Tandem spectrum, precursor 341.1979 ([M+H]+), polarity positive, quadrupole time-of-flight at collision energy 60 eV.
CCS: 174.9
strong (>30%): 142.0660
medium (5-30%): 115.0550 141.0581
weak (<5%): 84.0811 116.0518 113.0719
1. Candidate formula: C19H24N4O2
2. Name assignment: 4-(N-methylacetamido)-N-[(quinolin-8-yl)methyl]piperidine-1-carboxamide
3. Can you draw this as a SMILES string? CC(=O)N(C)C1CCN(C(=O)NCc2cccc3cccnc23)CC1
